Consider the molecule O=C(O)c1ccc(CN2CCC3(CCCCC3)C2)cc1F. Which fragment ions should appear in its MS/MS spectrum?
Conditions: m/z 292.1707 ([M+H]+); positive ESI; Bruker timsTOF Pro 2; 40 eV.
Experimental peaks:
strong (>30%): 153.0353 125.0400
medium (5-30%): 292.1723 182.0620 138.1283
weak (<5%): 140.1439 105.0337 77.0386
CCS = 174.6
